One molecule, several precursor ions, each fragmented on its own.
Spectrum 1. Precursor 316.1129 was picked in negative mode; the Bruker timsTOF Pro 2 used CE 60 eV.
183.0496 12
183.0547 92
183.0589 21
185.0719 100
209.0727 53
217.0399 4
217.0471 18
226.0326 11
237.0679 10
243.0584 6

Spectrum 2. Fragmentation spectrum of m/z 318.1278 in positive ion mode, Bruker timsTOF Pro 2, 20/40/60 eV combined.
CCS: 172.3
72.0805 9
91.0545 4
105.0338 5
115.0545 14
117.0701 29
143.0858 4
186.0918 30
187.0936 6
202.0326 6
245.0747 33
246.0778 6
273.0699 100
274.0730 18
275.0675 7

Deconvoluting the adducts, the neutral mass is 317.1202 from 316.1129 as [M-H]-, 317.1205 from 318.1278 as [M+H]+.
{"formula": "C16H19N3O2S", "fragments": "from the [M+H]+ precursor, 273.0699 C14H13N2O2S+, 245.0747 C13H13N2OS+, 202.0326 C11H8NOS+, 72.0805 C4H10N+", "smiles": "Cc1c(-c2ccccc2)[nH]c(SC(C)C(=O)N(C)C)nc1=O"}
